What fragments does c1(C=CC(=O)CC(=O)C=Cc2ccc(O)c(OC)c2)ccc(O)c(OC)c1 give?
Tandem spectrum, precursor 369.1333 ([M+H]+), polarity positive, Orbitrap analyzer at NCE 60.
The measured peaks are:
Tall (30-100%): 117.033 [C8H5O+] 145.028 [C9H5O2+]
Medium (5-30%): 89.038 [C7H5+] 136.052 [C8H8O2+] 146.036 [C9H6O2+] 149.060 [C9H9O2+] 161.060 [C10H9O2+] 177.055 [C10H9O3+]
